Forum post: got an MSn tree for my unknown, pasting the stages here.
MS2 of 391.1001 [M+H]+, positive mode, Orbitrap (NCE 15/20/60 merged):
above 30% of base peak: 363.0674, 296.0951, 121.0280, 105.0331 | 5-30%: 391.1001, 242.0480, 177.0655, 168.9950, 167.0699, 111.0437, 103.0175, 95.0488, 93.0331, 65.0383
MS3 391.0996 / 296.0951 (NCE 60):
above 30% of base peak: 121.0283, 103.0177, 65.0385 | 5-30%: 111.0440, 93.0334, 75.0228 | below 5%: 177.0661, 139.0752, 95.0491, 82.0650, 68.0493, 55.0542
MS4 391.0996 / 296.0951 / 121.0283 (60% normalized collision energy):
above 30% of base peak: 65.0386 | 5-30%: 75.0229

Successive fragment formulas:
C15H23N2O6S2+, minus CH5NO2S gives C14H18NO4S+, minus C7H13NO2S gives C7H5O2+
From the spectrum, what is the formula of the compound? C15H22N2O6S2. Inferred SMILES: CCOC(=O)c1cccc(S(=O)(=O)N2CCCC(NS(C)(=O)=O)C2)c1.
